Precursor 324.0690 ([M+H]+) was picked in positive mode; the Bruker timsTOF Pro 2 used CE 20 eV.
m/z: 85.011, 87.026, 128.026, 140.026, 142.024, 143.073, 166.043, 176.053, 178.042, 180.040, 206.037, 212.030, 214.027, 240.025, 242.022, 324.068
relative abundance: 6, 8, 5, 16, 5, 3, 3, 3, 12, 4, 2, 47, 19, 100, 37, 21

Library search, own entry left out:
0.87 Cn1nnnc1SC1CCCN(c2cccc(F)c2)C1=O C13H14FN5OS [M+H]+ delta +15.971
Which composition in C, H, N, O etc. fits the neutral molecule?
C13H14ClN5OS
Elemental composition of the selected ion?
C13H15ClN5OS+
Calculate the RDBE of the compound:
9
What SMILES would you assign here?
C1CCN(c2ccccc2Cl)C(=O)C1Sc1nnnn1C
